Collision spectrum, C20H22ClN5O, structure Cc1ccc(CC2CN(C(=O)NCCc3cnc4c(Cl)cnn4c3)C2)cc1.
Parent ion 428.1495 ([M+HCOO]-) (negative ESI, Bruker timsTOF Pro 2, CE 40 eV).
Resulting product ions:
130.039:9[C7H4N3-] 139.006:5 166.017:100[C7H5ClN3-]
